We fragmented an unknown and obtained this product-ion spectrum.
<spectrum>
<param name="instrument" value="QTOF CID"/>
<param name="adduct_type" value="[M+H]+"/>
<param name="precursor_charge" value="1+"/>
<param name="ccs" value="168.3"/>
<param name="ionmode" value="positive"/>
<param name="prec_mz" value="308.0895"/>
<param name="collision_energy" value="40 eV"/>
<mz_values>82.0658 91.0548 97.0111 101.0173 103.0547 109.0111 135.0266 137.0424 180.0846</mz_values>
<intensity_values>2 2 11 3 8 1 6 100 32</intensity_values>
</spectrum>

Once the [M+H]+ adduct is accounted for, M = 308.0895 - 1.0073 = 307.0822 Da.
Of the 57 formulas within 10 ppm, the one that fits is C14H17N3OS2 (+3.0 ppm, RDBE 8).
Fragment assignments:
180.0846 C10H14NS+, loss of C4H4N2OS
137.0424 C8H9S+, loss of C6H9N3OS
135.0266 C8H7S+, loss of C6H11N3OS
101.0173 C3H5N2S+, loss of C11H13NOS
97.0111 C5H5S+, loss of C9H13N3OS
Substructures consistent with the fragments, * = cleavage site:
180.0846 *C(C)N1CCCC1c1ccsc1
137.0424 *CCCC(*)c1ccsc1
135.0266 *CCCC(*)c1ccsc1
101.0173 *Nc1nccs1
Result: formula C14H17N3OS2, SMILES CC(C(=O)Nc1nccs1)N1CCCC1c1ccsc1
